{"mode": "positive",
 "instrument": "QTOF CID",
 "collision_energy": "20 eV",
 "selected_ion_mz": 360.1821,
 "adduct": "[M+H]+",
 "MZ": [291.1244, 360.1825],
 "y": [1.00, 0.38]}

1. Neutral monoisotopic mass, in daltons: 359.1746
2. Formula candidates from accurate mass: C21H21N5O (+0.6 ppm), C15H26ClF4N3 (-0.9 ppm), C11H30N5O4PS (-2.2 ppm), C12H27ClFN5O4 (+3.5 ppm), C13H28ClF2N5S (+7.3 ppm); 52 CHNOPSFCl formulas within 10 ppm
3. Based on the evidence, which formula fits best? C21H21N5O
4. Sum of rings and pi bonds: 14
5. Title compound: 4-methyl-2-({[4-(pyrrolidin-3-yloxy)pyridin-2-yl]methyl}amino)quinoline-3-carbonitrile
6. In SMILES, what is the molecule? C1NCCC1Oc1ccnc(CNc2nc3ccccc3c(C)c2C#N)c1
